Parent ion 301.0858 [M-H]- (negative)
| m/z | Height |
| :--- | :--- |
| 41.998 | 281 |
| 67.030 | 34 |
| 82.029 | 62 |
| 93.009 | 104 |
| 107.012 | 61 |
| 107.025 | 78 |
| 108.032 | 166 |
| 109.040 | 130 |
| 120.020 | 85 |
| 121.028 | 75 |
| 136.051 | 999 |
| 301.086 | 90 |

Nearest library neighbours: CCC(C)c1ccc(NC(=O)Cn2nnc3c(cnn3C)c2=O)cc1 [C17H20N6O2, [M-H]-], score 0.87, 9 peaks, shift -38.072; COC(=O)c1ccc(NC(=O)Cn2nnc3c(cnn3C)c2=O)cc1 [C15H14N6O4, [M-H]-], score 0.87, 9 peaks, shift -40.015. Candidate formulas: C13H11FN6O2 (+1.1 ppm), C13H19O6P (+3.8 ppm), C11H16FN4O3P (-4.4 ppm); 30 CHNOPSFCl formulas within 5 ppm. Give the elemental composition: C13H11FN6O2. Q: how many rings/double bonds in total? 11. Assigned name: N-(3-fluorophenyl)-2-{7-methyl-4-oxo-3H,4H,7H-pyrazolo[3,4-d][1,2,3]triazin-3-yl}acetamide. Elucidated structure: Cn1ncc2c(=O)n(CC(=O)Nc3cccc(F)c3)nnc21. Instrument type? Orbitrap ID-X. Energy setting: stepped or merged NCE 20/30/60.
